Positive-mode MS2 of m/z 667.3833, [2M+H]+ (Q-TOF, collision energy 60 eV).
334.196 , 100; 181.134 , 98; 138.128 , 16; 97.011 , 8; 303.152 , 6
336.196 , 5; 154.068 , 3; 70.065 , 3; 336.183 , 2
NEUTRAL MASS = 333.1875
FORMULA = C18H27N3OS
PRECURSOR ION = C36H55N6O2S2+
FRAGMENTS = 334.196 C18H28N3OS+, 303.152 C17H23N2OS+, 181.134 C10H17N2O+, 138.128 C9H16N+, 97.011 C5H5S+
SMILES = CN1C2CCCC1CC(NC(=O)N(Cc1cccs1)C1CC1)C2
